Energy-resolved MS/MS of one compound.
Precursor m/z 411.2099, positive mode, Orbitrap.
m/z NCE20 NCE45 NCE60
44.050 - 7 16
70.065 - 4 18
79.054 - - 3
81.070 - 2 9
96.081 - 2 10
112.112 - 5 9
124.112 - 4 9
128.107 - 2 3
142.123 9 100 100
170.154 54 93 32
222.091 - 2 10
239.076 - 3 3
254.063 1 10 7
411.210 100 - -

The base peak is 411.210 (C24H31N2O2S+) when the collision energy is low and 142.123 (C8H16NO+) when it is high.
adduct	[M+H]+
fragments	170.154 C10H20NO+; 142.123 C8H16NO+; 70.065 C4H8N+; 44.050 C2H6N+
formula	C24H30N2O2S
smiles	CC(=O)c1ccc2c(c1)N(CCCN1CCC(CCO)CC1)c1ccccc1S2
name	Piperacetazine
